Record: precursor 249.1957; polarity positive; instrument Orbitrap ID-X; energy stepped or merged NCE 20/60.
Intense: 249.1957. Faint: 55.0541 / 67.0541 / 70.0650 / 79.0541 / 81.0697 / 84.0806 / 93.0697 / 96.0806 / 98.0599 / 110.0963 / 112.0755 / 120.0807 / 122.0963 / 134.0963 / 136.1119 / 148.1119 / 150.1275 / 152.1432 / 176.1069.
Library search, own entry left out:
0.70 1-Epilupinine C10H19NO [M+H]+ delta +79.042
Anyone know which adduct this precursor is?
[M+H]+
Which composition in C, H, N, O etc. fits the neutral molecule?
C15H24N2O
How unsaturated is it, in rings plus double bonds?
5
Please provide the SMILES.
C1CC(=O)N2CC3CCCN4CCCC(C34)C2C1
